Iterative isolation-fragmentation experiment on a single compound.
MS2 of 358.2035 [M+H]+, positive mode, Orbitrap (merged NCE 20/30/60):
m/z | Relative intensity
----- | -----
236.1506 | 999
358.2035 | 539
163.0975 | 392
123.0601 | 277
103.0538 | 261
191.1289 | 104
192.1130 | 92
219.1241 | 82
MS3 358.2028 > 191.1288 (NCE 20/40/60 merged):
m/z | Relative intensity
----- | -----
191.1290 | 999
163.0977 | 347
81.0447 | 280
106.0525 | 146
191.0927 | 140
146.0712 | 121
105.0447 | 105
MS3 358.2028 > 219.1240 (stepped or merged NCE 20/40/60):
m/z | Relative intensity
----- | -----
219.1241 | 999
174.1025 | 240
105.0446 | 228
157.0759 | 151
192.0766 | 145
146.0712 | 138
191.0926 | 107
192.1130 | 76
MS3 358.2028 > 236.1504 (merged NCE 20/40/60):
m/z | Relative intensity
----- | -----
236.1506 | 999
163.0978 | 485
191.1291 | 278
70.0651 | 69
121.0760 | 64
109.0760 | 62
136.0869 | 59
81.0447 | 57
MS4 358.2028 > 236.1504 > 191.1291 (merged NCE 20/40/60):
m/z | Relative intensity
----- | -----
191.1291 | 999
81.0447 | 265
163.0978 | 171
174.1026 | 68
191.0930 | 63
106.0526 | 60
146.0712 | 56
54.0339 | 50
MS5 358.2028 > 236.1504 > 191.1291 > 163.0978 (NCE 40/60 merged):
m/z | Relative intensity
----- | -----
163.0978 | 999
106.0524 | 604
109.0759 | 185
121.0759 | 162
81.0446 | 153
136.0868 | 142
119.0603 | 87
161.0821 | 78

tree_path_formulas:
C19H25FN5O+ -(C9H10FNO)-> C10H15N4+
C19H25FN5O+ -(C8H10FN)-> C11H15N4O+
C19H25FN5O+ -(C8H7F)-> C11H18N5O+ -(CH3NO)-> C10H15N4+ -(C2H4)-> C8H11N4+
- Elemental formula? C19H24FN5O
- Output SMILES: Cc1nc(C(N)=O)nc(N2CCC(NC(C)c3ccccc3F)C2)c1C
- So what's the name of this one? 4-[(3R)-3-{[1-(2-fluorophenyl)ethyl]amino}pyrrolidin-1-yl]-5,6-dimethylpyrimidine-2-carboxamide
